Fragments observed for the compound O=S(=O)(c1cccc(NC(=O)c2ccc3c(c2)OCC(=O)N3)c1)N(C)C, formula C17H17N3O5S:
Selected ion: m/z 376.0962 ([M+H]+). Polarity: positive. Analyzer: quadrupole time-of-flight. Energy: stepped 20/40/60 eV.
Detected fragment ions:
dominant [> 30 %]: m/z 176.035 [C9H6NO3+] 376.096 [C17H18N3O5S+]
intermediate [5–30 %]: m/z 148.040 [C8H6NO2+] 209.072 [C13H9N2O+] 267.077 [C15H11N2O3+]
minor [≤ 5 %]: m/z 92.050 [C6H6N+] 106.029 [C6H4NO+] 120.045 [C7H6NO+] 239.083 [C14H11N2O2+] 241.061
CCS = 193.2
